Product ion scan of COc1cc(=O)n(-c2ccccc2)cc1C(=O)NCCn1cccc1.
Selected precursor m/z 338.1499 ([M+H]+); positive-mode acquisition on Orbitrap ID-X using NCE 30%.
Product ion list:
strong (>30%): 228.0655 [C13H10NO3+]
medium (5-30%): 257.0921 [C14H13N2O3+] 320.1394 [C19H18N3O2+] 338.1496 [C19H20N3O3+]
weak (<5%): 214.0500 [C12H8NO3+] 271.1079 [C15H15N2O3+]
